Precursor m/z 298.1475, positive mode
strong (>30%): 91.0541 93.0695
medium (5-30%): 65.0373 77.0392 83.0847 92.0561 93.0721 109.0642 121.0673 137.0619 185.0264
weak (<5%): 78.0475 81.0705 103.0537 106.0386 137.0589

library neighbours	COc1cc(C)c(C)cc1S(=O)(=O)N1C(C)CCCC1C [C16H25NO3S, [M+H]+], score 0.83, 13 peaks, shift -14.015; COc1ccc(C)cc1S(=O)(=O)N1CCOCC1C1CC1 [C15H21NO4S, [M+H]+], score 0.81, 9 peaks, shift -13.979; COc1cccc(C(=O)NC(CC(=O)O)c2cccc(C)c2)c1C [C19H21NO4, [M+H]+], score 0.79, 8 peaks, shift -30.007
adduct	[M+H]+
neutral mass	297.1399
candidate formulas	C15H23NO3S (+1.2 ppm), C13H25F2NS2 (+1.9 ppm), C10H18F3N5O2 (-3.5 ppm), C16H16FN5 (+4.2 ppm); 21 CHNOPSFCl formulas within 10 ppm
formula	C15H23NO3S
fragments	109.0642 C7H9O+, 93.0695 C7H9+, 91.0541 C7H7+, 83.0847 C6H11+, 77.0392 C6H5+
groups	methoxy; sulfonamide; benzene ring
smiles	COc1ccc(C)cc1S(=O)(=O)N(C)C1CCCCC1
instrument	Bruker timsTOF Pro 2
collision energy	40 eV
ccs	163.5
